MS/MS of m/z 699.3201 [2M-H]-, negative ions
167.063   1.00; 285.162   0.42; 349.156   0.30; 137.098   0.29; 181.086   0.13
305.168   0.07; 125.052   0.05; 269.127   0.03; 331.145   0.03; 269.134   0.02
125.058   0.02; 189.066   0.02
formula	C18H23FN2O4
smiles	CC(=O)Nc1ccc(F)c(NC(=O)CC2(CC(=O)O)CCCCC2)c1
instrument	Bruker timsTOF Pro 2
collision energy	60 eV
ccs	249.8
